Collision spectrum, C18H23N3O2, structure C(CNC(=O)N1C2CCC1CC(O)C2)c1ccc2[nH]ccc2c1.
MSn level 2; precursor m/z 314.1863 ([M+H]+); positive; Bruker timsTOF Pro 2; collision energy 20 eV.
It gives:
93.0702:256 110.0968:20 111.0809:28 128.1074:310 136.0761:129 144.0811:117 154.0866:633 314.1870:999
